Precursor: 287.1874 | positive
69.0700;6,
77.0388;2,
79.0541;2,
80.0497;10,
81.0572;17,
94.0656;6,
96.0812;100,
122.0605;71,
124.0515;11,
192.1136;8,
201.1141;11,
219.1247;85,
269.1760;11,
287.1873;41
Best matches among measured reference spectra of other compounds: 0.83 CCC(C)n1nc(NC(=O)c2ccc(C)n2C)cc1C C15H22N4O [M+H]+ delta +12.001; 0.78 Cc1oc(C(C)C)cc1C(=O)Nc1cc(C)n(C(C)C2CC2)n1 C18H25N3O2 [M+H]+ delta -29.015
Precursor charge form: [M+H]+
Theoretical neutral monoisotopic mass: 286.1794
Which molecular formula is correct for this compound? C16H22N4O
Write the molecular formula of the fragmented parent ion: C16H23N4O+
Identify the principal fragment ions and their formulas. 269.1760 C16H21N4+, 219.1247 C11H15N4O+, 201.1141 C11H13N4+, 124.0515 C5H6N3O+, 122.0605 C7H8NO+, 96.0812 C6H10N+, 81.0572 C5H7N+, 80.0497 C5H6N+
Which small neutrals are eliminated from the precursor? H2O (water) to 269.1760
Which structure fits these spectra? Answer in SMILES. Cc1cc(NC(=O)c2ccc(C)n2C)nn1C(C)C1CC1
Instrument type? Bruker timsTOF Pro 2
Which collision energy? stepped 20/40/60 eV
CCS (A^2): 172.6
